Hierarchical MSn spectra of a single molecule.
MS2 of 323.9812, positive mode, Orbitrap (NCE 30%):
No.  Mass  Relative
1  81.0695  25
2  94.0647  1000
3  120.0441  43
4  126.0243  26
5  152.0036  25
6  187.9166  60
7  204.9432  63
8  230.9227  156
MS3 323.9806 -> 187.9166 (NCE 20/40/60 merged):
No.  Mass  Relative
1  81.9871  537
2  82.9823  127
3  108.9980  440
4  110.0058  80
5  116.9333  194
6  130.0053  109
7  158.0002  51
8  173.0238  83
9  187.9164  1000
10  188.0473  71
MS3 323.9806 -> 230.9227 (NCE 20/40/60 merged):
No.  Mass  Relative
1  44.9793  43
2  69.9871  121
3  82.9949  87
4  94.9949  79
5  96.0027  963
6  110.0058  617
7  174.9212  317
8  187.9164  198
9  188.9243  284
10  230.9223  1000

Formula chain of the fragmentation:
C12H11BrN3OS+ -(C7H8N2O)-> C5H3BrNS+
C12H11BrN3OS+ -(C6H7N)-> C6H4BrN2OS+
{"adduct": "[M+H]+", "formula": "C12H10BrN3OS", "smiles": "c1(C=NNC(=O)Nc2ccccc2)ccc(Br)s1", "name": "5-bromo-2-thiophenecarbaldehyde N-phenylsemicarbazone"}
